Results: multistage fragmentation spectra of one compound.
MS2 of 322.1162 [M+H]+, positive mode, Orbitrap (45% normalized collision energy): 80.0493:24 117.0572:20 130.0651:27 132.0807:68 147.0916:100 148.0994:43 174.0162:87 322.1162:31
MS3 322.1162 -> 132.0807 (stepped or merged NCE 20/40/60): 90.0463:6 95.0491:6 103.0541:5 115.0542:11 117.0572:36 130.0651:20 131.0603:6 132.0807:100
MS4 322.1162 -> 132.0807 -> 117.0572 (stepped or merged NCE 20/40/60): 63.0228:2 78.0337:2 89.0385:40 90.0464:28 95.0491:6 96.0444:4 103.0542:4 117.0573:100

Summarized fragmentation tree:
C16H15F3N3O+ -(C7H5F3N2O)-> C9H10N+ -(CH3)-> C8H7N+
1. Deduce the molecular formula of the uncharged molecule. C16H14F3N3O
2. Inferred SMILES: O=C(c1ccc(C(F)(F)F)nc1)N1CCCC1c1cccnc1
